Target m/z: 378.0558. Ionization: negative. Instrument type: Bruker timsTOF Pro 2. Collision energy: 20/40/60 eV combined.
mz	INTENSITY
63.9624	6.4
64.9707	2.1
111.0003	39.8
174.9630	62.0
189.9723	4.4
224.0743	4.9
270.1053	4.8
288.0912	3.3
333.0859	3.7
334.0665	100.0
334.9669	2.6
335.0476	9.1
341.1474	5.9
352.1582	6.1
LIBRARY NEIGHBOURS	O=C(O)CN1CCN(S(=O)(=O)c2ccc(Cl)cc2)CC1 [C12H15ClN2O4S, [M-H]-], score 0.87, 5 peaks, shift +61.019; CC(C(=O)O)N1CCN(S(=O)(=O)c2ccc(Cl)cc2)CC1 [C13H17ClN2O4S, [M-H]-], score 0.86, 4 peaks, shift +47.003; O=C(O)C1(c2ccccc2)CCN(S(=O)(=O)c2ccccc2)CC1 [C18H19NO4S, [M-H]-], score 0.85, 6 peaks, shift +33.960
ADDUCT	[M-H]-
CANDIDATE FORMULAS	C18H18ClNO4S (-3.8 ppm), C9H11F6N7OS (-5.1 ppm), C15H9N9O2S (+8.1 ppm), C14H11ClFN7O3 (+9.2 ppm); 154 CHNOPSFCl formulas within 10 ppm
FORMULA	C18H18ClNO4S
NAME	1-(3-chlorobenzenesulfonyl)-4-phenylpiperidine-4-carboxylic acid
SMILES	O=C(O)C1(c2ccccc2)CCN(S(=O)(=O)c2cccc(Cl)c2)CC1
